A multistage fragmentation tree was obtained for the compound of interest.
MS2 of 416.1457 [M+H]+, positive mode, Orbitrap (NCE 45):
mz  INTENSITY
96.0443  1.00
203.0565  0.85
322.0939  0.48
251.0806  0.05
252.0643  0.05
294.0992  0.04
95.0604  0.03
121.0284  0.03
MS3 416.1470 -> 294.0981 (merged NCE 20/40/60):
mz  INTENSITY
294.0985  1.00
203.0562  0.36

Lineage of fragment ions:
C21H18N7O3+ -(C6H6N2O)-> C15H12N5O2+
1. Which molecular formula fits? C21H17N7O3
2. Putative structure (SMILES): Cc1c(C(=O)Nc2cccc(C(=O)Nc3ccncc3)c2)cnn1-c1ccc(=O)[nH]n1
